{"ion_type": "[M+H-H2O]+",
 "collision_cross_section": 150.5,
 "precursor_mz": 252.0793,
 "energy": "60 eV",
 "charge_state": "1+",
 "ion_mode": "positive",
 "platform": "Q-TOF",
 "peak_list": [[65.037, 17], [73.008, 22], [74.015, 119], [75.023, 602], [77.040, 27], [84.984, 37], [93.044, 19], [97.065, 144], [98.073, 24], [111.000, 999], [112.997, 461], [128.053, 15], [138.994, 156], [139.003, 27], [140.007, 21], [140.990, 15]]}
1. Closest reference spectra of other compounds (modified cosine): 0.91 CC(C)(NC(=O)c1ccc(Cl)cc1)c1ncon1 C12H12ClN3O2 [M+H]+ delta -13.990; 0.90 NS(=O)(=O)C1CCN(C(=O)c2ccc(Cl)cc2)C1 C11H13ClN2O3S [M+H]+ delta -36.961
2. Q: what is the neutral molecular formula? C13H16ClNO3
3. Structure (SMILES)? CCC(C)(CC(=O)O)NC(=O)c1ccccc1Cl
